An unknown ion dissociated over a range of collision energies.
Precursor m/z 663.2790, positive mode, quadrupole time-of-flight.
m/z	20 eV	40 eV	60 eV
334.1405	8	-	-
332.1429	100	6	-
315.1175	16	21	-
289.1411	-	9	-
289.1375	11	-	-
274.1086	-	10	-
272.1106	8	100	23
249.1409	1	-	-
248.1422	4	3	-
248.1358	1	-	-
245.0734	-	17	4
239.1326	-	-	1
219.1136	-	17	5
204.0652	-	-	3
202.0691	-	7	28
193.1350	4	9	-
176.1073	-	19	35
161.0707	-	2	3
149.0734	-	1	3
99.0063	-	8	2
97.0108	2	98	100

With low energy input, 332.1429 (C17H22N3O2S+) is the prominent product ion; with high energy input, 97.0108 (C5H5S+) is.
ADDUCT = [2M+H]+
FORMULA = C17H21N3O2S
SMILES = c1(CNC(=O)NCc2cccs2)cccc(NC(=O)CCC)c1
